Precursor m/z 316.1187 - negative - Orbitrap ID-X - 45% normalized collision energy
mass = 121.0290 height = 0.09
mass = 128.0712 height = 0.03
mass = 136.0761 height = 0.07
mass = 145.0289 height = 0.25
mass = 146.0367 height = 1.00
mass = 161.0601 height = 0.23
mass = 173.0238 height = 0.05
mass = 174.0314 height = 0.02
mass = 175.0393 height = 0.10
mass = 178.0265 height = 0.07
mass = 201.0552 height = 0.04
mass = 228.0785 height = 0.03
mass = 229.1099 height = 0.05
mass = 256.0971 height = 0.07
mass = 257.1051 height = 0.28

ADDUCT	[M-H]-
NEUTRAL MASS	317.1263
CANDIDATE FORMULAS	C9H23N3O7S (+1.0 ppm), C17H19NO5 (-1.1 ppm), C18H20FNOS (+3.2 ppm); 22 CHNOPSFCl formulas within 5 ppm
FORMULA	C17H19NO5
PRECURSOR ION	C17H18NO5-
RDBE	9
SMILES	COc1ccc2c(c1)C=C(C(=O)N1CCC(C(=O)O)CC1)CO2
